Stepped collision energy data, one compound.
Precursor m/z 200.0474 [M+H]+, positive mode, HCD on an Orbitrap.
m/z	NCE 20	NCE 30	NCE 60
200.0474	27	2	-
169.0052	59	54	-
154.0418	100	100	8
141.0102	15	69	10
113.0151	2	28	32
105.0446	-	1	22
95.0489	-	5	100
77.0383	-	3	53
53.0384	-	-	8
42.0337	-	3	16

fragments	169.0052 C8H6ClO2+; 154.0418 C8H9ClN+; 141.0102 C7H6ClO+; 113.0151 C6H6Cl+; 77.0383 C6H5+; 42.0337 C2H4N+
formula	C9H10ClNO2
class	Organic acids and derivatives > Carboxylic acids and derivatives
smiles	CNC(C(=O)O)c1ccccc1Cl
